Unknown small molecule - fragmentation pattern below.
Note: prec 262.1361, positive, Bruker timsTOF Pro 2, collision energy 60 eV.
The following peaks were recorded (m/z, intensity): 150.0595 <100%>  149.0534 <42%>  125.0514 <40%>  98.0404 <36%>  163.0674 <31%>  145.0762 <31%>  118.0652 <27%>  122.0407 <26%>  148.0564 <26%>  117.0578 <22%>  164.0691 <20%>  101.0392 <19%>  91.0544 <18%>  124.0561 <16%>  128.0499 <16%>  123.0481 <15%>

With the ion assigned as [M+H]+, the free molecule has mass 262.1361 - 1.0073 = 261.1288.
11 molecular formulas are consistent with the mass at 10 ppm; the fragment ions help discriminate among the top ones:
C11H17F2N3O2 -0.2 ppm, 34%
C12H21FNO2P -2.2 ppm, 55%
C14H16FN3O +4.1 ppm, 87%
The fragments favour C14H16FN3O (+4.1 ppm; RDBE 8).
Which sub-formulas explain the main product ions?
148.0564 C9H7FN+, loss of C5H10N2O
124.0561 C7H7FN+, loss of C7H10N2O
122.0407 C7H5FN+, loss of C7H12N2O
118.0652 C8H8N+, loss of C6H9FN2O
117.0578 C8H7N+, loss of C6H10FN2O
The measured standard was N-[4-(3,5-dimethyl-1H-pyrazol-1-yl)-3-fluorophenyl]propanamide (C14H16FN3O), SMILES CCC(=O)Nc1ccc(-n2nc(C)cc2C)c(F)c1.
